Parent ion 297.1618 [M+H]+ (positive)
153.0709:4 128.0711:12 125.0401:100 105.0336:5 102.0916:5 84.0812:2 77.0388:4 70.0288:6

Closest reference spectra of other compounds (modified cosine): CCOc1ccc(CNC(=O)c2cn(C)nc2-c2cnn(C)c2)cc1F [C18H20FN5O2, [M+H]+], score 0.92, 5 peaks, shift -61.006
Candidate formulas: C16H25O3P (+1.3 ppm), C15H21FN2O3 (+3.0 ppm), C13H23F3N2S (+3.8 ppm), C15H21F5 (-6.1 ppm); 25 CHNOPSFCl formulas within 10 ppm
Empirical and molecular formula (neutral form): C15H21FN2O3
Any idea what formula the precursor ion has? C15H22FN2O3+
List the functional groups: urea, benzene ring, morpholine, aryl fluoride
Structure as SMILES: CCOc1ccc(CNC(=O)N2CCOC(C)C2)cc1F
Instrument: Bruker timsTOF Pro 2
Which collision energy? 40 eV
CCS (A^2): 173.4
